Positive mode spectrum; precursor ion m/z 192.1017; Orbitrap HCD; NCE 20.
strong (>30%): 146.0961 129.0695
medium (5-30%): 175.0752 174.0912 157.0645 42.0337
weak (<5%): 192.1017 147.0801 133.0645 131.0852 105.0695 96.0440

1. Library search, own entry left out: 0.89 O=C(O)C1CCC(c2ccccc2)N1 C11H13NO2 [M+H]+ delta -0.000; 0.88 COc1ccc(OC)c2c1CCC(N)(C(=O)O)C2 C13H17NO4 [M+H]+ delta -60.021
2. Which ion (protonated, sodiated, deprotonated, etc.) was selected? [M+H]+
3. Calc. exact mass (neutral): 191.0946
4. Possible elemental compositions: C11H13NO2 (-1.1 ppm), C6H14ClN5 (+3.4 ppm)
5. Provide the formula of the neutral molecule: C11H13NO2
6. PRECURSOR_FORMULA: C11H14NO2+
7. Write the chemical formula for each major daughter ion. 175.0752 C11H11O2+, 174.0912 C11H12NO+, 157.0645 C11H9O+, 146.0961 C10H12N+, 129.0695 C10H9+, 42.0337 C2H4N+
8. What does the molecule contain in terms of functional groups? carboxylic acid, primary amine, benzene ring
9. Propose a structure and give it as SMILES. NC1(C(=O)O)CC(c2ccccc2)C1
